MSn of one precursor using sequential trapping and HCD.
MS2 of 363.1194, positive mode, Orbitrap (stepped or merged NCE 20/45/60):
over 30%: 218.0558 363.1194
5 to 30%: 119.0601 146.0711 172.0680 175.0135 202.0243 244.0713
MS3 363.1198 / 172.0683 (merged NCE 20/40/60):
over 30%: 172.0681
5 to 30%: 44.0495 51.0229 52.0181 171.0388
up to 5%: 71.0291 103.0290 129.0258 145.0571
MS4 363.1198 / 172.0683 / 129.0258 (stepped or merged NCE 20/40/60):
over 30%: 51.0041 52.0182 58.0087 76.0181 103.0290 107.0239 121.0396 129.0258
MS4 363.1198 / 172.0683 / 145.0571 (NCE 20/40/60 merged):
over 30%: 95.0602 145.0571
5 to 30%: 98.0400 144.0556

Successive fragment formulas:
C16H17F2N6S+, minus C9H9N3S gives C7H8F2N3+, minus C2H5N gives C5H3F2N2+
C16H17F2N6S+, minus C9H9N3S gives C7H8F2N3+, minus CHN gives C6H7F2N2+
{"adduct": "[M+H]+", "formula": "C16H16F2N6S", "smiles": "CSc1nc(C(F)F)cc(N2CCN(c3ccc(C#N)nc3)CC2)n1"}
